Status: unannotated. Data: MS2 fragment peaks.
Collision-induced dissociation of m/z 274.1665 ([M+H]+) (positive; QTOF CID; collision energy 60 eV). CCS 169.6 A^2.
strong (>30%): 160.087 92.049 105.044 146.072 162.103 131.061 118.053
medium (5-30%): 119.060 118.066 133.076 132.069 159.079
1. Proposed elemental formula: C14H19N5O
2. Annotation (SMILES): Cc1nn(C)c2ncc(CN3CC(=O)NC(C)C3)cc12
